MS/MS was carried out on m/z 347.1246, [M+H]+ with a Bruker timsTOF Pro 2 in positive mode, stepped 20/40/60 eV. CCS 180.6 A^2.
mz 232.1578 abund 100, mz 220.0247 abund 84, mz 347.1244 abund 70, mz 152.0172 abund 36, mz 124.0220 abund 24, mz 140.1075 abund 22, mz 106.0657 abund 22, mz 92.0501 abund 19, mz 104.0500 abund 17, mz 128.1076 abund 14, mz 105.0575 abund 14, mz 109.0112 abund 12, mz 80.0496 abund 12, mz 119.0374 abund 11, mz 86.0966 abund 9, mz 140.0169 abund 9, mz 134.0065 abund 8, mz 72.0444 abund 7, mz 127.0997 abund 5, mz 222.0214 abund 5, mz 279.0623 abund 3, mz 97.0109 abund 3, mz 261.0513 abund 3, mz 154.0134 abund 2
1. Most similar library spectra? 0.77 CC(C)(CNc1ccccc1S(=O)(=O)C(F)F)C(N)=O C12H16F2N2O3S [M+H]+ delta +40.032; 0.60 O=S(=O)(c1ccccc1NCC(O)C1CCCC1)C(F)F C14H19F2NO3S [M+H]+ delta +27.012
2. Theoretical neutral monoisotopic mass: 346.1163
3. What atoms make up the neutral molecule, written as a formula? C15H20F2N2O3S
4. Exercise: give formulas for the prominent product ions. 220.0247 C8H8F2NO2S+, 140.1075 C8H14NO+, 124.0220 C6H6NS+
5. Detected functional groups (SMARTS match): amide, sulfone, aniline nitrogen, benzene ring
6. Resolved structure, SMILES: O=C(CCNc1ccccc1S(=O)(=O)C(F)F)NC1CCCC1
